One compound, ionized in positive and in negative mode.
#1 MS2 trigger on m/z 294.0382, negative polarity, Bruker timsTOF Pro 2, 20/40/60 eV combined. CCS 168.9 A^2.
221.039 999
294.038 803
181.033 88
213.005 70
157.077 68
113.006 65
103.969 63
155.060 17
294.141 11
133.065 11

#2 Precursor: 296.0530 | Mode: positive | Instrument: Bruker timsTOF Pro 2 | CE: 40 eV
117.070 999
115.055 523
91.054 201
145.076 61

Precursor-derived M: 295.0455 from 294.0382 as [M-H]-; 295.0457 from 296.0530 as [M+H]+.
{"formula": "C12H13N3O2S2", "fragments": "from the [M+H]+ precursor, 117.070 C9H9+; 115.055 C9H7+; 91.054 C7H7+", "smiles": "Cc1nnc(NS(=O)(=O)c2ccc3c(c2)CCC3)s1"}
